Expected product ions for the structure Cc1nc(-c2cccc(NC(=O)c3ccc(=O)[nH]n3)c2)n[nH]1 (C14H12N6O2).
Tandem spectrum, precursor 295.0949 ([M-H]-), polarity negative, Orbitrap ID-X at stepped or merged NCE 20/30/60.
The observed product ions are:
tall	295.094 / 199.062
medium	252.088 / 95.025 / 41.998
short	173.083 / 156.057 / 67.018 / 41.003
